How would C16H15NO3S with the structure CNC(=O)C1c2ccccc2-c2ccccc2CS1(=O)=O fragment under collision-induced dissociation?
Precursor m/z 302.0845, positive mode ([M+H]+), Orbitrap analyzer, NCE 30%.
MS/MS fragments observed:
strong (>30%): 62.018 179.085 [C14H11+]
medium (5-30%): 237.115 [C16H15NO+]
